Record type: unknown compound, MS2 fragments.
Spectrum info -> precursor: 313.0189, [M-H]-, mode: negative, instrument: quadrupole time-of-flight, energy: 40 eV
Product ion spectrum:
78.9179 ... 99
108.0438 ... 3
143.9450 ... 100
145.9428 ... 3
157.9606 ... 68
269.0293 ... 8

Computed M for [M-H]-: 313.0189 + 1.0073 = 314.0262
The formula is C12H15BrN2O3 (-1.4 ppm, RDBE 6).
Breaking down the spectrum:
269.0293 C11H14BrN2O-, loss of carbon dioxide (CO2)
157.9606 C5H5BrN-, loss of C7H9NO3
143.9450 C4H3BrN-, loss of C8H11NO3
108.0438 C6H6NO-, loss of C6H8BrNO2
78.9179 Br-, loss of C12H14N2O3; bromide
Annotation: Cn1cc(Br)cc1C(=O)N1CCC(C(=O)O)CC1, C12H15BrN2O3
